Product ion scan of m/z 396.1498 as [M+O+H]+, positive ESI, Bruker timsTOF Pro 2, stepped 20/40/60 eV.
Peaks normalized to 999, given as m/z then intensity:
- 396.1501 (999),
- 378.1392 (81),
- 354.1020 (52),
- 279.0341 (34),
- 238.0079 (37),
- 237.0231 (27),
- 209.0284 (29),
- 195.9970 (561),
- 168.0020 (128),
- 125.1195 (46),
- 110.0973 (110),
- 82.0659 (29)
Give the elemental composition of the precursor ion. C19H24ClFN3O3+. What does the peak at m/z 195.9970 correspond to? C9H4ClFNO+. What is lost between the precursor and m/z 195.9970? C10H20N2O2. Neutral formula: C19H23ClFN3O2. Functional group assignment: amide; tertiary amine; benzene ring; pyrrolidine; aryl fluoride; aryl chloride. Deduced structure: Cc1onc(-c2c(F)cccc2Cl)c1C(=O)NC1CN(C(C)C)CC1C.
